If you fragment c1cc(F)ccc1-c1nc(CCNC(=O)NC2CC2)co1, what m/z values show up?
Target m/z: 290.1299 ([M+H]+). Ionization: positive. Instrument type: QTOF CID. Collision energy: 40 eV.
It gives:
- high (above 30% of base peak): 122.0412, 123.0257, 135.0611, 162.0725, 178.0672
- mid (5-30%): 95.0302, 109.0454, 115.0552, 121.0459, 133.0456, 148.0566, 190.0671, 233.0725
- low (below 5%): 146.0409, 150.0719
CCS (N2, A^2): 166.2
